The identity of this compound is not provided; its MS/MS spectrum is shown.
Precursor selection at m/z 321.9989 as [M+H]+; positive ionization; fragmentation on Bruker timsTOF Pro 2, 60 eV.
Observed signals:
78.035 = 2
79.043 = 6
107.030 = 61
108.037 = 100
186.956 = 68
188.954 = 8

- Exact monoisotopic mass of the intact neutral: 320.9913
- Peak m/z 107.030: C7H4F+
- Which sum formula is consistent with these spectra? C13H9BrFN3O
- Which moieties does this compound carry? benzene ring; pyridine; aryl fluoride; aryl bromide
- Deduced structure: c1(F)ccc(Br)c(Cn2nc3ccccn3c2=O)c1
